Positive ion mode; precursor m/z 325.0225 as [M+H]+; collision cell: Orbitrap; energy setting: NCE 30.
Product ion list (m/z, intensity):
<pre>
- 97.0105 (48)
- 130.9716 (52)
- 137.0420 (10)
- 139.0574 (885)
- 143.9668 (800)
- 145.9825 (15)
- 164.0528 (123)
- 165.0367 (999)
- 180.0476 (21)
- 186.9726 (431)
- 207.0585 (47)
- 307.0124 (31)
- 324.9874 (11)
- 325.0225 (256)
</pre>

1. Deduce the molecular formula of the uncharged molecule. C14H13ClN2OS2
2. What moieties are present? amide; thiophene; aryl chloride
3. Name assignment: N'-[(5-chloro-2-thienyl)methylene]-4,5,6,7-tetrahydro-1-benzothiophene-3-carbohydrazide
4. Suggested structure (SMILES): C1CCc2c(C(=O)NN=Cc3ccc(Cl)s3)csc2C1
